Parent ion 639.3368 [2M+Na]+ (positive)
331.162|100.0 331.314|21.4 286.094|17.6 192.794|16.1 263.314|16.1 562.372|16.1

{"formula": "C16H24N2O4", "precursor_ion": "C32H48N4NaO8+", "rdbe": "6", "instrument": "Bruker timsTOF Pro 2", "collision_energy": "60 eV", "ccs": "252.4"}
